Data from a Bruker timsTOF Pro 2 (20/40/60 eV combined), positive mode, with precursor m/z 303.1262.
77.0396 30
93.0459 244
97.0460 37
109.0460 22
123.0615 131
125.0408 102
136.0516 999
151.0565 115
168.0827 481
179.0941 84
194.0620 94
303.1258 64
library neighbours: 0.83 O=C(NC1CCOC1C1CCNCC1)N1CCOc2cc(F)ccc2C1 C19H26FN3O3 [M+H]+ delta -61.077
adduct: [M+H]+
neutral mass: 302.1179
candidate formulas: C17H19ClN2O (+1.1 ppm), C8H15FN10S (+1.1 ppm), C15H15FN4O2 (+3.4 ppm), C12H21F3O3S (+8.5 ppm); 43 CHNOPSFCl formulas within 10 ppm
formula: C15H15FN4O2
smiles: O=C(NCc1ncccn1)N1CCOc2cc(F)ccc2C1
